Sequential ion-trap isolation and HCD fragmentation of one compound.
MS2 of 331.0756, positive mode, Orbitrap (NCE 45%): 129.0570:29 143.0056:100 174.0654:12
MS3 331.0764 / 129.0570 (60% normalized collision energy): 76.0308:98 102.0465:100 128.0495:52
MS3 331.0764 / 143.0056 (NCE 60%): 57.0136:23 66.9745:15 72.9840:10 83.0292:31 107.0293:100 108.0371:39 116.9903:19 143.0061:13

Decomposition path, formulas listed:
C16H13ClFN4O+, minus C9H8N4O gives C7H5ClF+
1. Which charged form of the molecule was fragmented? [M+H]+
2. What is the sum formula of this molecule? C16H12ClFN4O
3. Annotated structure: C(=O)(NCc1ccc(F)c(Cl)c1)c1ccc(-n2cccn2)nc1
